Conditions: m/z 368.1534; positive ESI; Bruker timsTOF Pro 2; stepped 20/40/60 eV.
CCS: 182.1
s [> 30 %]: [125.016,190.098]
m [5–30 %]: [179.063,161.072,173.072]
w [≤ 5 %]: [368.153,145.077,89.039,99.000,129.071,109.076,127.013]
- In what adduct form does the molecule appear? [M+H]+
- Key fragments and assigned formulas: 190.098 C10H12N3O+, 179.063 C11H12Cl+, 125.016 C7H6Cl+
- what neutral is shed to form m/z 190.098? C11H11Cl
- What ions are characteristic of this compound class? 125.016 = chlorobenzyl
- Formula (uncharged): C21H22ClN3O
- Report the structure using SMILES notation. Cc1cccn2c(=O)cc(CNC(c3ccc(Cl)cc3)C3CCC3)nc12
- Any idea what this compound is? 2-({[(4-chlorophenyl)(cyclobutyl)methyl]amino}methyl)-9-methyl-4H-pyrido[1,2-a]pyrimidin-4-one
